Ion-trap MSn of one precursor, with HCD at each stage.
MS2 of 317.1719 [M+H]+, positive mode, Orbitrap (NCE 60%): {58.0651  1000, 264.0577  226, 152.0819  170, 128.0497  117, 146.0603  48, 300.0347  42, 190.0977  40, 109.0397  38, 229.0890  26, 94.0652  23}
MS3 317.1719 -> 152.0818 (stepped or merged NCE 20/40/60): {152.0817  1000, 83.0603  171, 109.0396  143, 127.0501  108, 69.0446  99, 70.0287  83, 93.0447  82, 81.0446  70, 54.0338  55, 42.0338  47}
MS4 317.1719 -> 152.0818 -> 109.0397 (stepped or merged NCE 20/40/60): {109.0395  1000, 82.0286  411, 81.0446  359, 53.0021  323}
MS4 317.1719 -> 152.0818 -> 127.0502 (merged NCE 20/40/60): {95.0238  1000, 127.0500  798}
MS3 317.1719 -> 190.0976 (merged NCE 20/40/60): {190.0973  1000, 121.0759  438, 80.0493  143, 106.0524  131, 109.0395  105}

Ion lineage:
C15H21N6O2+ -(C8H11N3O)-> C7H10N3O+ -(C2H5N)-> C5H5N2O+
C15H21N6O2+ -(C5H9N3O)-> C10H12N3O+
formula	C15H20N6O2
smiles	COc1ccnc(N2CC3CN(Cc4nc(C)no4)CC3C2)n1
